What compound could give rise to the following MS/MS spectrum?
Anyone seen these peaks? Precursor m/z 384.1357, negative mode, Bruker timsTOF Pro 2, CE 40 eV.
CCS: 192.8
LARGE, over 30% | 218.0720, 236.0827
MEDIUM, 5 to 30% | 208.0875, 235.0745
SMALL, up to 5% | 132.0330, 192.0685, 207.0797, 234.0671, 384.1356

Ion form [M-H]-; neutral M computed as 384.1357 + 1.0073 = 385.1430.
Neutral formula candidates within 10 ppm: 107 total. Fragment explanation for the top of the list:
C23H19N3O3 +0.9 ppm, 100%
C16H19N9OS -0.9 ppm, 100%
C13H17F2N9O3 +1.9 ppm, 100%
C20H20FN3O4 -2.1 ppm, 100%
Equal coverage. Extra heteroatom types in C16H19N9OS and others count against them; C23H19N3O3 stands (+0.9 ppm, RDBE 16).
Fragment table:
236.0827 C14H10N3O-, loss of C9H8O2
218.0720 C14H8N3-, loss of C9H10O3
208.0875 C13H10N3-, loss of C10H8O3
Structure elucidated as COC(C(=O)Nc1ccccc1-c1nc2ccccc2[nH]c1=O)c1ccccc1; its formula is C23H19N3O3.
